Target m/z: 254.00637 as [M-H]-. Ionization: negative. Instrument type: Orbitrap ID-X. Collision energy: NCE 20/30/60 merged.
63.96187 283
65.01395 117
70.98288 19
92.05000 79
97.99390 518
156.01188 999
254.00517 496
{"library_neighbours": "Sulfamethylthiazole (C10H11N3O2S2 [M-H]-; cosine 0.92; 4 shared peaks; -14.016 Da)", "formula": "C9H9N3O2S2", "class": "Benzenesulfonamides", "smiles": "Nc1ccc(S(=O)(=O)Nc2nccs2)cc1", "name": "sulfathiazole"}
